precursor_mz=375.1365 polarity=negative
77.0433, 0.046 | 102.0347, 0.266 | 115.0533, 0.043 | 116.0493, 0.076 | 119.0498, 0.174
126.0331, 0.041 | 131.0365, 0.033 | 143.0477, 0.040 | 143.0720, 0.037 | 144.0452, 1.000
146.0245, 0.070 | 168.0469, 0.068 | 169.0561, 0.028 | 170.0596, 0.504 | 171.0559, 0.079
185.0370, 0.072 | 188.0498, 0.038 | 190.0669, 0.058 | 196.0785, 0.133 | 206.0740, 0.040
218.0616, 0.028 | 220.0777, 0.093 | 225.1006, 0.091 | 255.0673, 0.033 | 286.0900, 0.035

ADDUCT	[M-H]-
CANDIDATE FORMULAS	C20H17FN6O (-2.7 ppm), C22H20N2O4 (+3.9 ppm), C12H21F5N6S (-8.2 ppm), C16H25ClN2O6 (+9.7 ppm); 114 CHNOPSFCl formulas within 10 ppm
FORMULA	C22H20N2O4
FRAGMENTS	286.0900 C19H12NO2-; 220.0777 C15H10NO-; 196.0785 C13H10NO-; 190.0669 C14H8N-; 185.0370 C10H5N2O2-; 171.0559 C10H7N2O-; 144.0452 C9H6NO-; 102.0347 C7H4N-
RDBE	14
SMILES	O=C(O)C1CCN(C(=O)c2ccccc2-c2ncc(-c3ccccc3)o2)CC1
INSTRUMENT	Bruker timsTOF Pro 2
COLLISION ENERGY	60 eV
CCS	200.3
